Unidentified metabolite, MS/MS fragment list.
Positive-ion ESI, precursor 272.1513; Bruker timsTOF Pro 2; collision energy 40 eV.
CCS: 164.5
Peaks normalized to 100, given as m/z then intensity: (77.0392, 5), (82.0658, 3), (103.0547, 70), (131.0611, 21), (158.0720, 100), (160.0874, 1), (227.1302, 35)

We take [M+H]+, so the intact neutral weighs 272.1513 - 1.0073 = 271.1440 Da.
14 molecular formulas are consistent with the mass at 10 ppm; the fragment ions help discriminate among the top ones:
C11H18FN5O2 -1.6 ppm, 48%
C14H17N5O +2.6 ppm, 100%
C12H22N3O2P -3.5 ppm, 48%
Looks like C14H17N5O is the answer: fragments fit, +2.6 ppm, RDBE 9.
My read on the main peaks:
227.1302 C13H15N4+, loss of formamide (or NH3 + CO) (CH3NO)
158.0720 C9H8N3+, loss of C5H10N2O
82.0658 C5H8N+, loss of C9H10N4O
77.0392 C6H5+, loss of C8H13N5O; phenyl
Everything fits c1(CN2CCCC2C(N)=O)ncn(-c2ccccc2)n1, a C14H17N5O molecule.
